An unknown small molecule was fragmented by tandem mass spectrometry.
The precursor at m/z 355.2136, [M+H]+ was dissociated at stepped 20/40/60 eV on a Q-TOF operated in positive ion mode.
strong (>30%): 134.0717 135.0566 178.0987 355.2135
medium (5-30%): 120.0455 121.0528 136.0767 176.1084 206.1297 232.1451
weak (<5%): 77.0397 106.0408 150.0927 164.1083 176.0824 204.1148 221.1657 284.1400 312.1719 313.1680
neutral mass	354.2056
precursor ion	C20H27N4O2+
fragments	232.1451 C13H18N3O+, 206.1297 C11H16N3O+, 178.0987 C9H12N3O+, 176.1084 C11H14NO+, 136.0767 C8H10NO+, 135.0566 C7H7N2O+, 134.0717 C7H8N3+, 120.0455 C7H6NO+
formula	C20H26N4O2
rdbe	10
groups	amide, methoxy, aniline nitrogen, benzene ring, pyrazole
smiles	c1ccc(OC)c(N2CCC(C)N(C(=O)c3n[nH]c4c3CCC4)CC2)c1
name	4-{1H,4H,5H,6H-cyclopenta[c]pyrazole-3-carbonyl}-1-(2-methoxyphenyl)-5-methyl-1,4-diazepane
